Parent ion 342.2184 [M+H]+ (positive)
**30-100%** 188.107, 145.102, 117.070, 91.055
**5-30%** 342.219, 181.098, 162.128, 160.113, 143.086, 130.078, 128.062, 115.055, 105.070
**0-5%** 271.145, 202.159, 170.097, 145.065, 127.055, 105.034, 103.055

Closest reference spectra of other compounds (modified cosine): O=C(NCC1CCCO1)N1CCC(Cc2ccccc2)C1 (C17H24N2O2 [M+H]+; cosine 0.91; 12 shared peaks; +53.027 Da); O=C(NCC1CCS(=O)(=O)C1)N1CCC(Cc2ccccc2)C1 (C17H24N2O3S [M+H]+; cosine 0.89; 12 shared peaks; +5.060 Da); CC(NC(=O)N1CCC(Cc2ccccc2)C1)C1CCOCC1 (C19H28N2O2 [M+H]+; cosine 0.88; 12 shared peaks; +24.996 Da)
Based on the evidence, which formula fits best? C20H27N3O2
Give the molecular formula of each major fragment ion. 188.107 C12H14NO+, 181.098 C9H13N2O2+, 162.128 C11H16N+, 160.113 C11H14N+, 145.102 C11H13+, 143.086 C11H11+, 117.070 C9H9+, 91.055 C7H7+
Candidate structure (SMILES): O=C(NCC1CC(=O)N(C2CC2)C1)N1CCC(Cc2ccccc2)C1
MS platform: Bruker timsTOF Pro 2
Energy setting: 20/40/60 eV combined
Collision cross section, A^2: 184.2
